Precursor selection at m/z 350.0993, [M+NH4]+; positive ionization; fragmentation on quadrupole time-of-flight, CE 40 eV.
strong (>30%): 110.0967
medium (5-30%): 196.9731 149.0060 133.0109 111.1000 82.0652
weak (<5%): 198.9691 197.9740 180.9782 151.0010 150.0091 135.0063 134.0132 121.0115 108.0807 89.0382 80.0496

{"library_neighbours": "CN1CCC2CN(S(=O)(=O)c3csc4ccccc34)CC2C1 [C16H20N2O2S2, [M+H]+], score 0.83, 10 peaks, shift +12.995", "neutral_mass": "332.0653", "formula": "C16H16N2O2S2", "precursor_ion": "C16H20N3O2S2+", "fragments": "196.9731 C8H5O2S2+; 133.0109 C8H5S+; 110.0967 C7H12N+; 108.0807 C7H10N+; 82.0652 C5H8N+", "smiles": "N#CC1(N(C2CC2)S(=O)(=O)c2csc3ccccc23)CCC1"}
